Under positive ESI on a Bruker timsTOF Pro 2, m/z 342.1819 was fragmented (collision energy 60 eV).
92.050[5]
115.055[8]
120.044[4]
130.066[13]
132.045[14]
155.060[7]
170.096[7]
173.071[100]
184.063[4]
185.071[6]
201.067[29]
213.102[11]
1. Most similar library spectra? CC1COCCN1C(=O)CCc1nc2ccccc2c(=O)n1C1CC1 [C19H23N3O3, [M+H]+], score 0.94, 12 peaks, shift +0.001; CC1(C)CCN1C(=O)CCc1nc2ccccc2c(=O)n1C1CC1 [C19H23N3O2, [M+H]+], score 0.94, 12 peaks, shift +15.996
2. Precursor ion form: [M+H]+
3. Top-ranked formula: C19H23N3O3
4. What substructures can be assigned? amide, benzene ring, morpholine, pyrimidine
5. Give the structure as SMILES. CC1CN(C(=O)CCc2nc3ccccc3c(=O)n2C2CC2)CCO1
